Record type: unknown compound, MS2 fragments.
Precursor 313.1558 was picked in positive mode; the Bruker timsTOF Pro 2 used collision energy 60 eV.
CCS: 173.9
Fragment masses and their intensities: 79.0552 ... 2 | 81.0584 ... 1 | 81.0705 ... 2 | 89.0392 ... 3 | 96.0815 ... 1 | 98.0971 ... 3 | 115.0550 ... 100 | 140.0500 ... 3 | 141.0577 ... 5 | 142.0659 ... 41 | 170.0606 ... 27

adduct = [M+H]+
formula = C18H20N2O3
smiles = C(=O)(O)C1(C)CN(C(=O)c2c[nH]cc2-c2ccccc2)CC1C
